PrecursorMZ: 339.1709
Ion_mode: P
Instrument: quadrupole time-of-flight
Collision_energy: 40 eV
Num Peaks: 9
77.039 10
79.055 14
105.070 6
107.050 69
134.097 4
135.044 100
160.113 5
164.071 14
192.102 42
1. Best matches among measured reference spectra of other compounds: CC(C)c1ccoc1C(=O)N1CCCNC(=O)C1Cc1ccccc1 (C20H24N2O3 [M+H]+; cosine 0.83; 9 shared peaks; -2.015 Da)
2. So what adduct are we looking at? [M+H]+
3. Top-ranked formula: C20H22N2O3
4. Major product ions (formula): 192.102 C11H14NO2+, 164.071 C9H10NO2+, 160.113 C11H14N+, 135.044 C8H7O2+, 107.050 C7H7O+, 105.070 C8H9+, 79.055 C6H7+, 77.039 C6H5+
5. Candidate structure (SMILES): O=C1NCCCN(C(=O)c2ccoc2C2CC2)C1Cc1ccccc1
6. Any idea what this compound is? 3-benzyl-4-(2-cyclopropylfuran-3-carbonyl)-1,4-diazepan-2-one
